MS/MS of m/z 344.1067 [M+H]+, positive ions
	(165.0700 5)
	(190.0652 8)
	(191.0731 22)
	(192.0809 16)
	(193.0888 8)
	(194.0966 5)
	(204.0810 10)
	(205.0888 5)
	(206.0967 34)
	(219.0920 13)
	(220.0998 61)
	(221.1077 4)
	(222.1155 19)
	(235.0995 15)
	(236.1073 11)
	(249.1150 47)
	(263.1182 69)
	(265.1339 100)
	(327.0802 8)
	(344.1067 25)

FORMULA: C17H17N3O3S
PRECURSOR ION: C17H18N3O3S+
FRAGMENTS: 265.1339 C17H17N2O+, 263.1182 C17H15N2O+, 249.1150 C17H15NO+
SMILES: COc1ccc2c(-c3ccc(CNS(N)(=O)=O)cc3)ccnc2c1
NAME: Enpp-1-IN-1
INSTRUMENT: Orbitrap ID-X, MSn scans merged into one pseudo-MS2
COLLISION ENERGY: stepped or merged NCE 20/40/45/60
